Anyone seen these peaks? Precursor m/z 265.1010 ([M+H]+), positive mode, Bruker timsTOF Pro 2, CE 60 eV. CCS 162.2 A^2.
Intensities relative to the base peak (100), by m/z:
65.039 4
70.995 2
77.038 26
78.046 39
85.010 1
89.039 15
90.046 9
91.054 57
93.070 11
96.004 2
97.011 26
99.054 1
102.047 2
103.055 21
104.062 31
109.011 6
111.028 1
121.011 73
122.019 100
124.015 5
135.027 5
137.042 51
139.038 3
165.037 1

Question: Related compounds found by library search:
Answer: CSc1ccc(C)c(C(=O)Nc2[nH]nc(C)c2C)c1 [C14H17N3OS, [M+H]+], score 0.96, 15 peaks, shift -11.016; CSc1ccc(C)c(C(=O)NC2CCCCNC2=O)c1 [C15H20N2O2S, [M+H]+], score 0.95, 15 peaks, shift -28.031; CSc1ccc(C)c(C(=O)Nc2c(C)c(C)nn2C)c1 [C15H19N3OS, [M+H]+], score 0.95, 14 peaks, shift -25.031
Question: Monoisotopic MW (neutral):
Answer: 264.0932
Question: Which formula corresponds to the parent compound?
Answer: C13H16N2O2S
Question: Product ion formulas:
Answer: 122.019 C7H6S+, 121.011 C7H5S+, 91.054 C7H7+
Question: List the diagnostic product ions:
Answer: 77.038 = phenyl
Question: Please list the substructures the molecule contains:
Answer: amide, lactam, thioether, benzene ring, piperazine
Question: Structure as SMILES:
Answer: CSc1ccc(C)c(C(=O)N2CCNC(=O)C2)c1
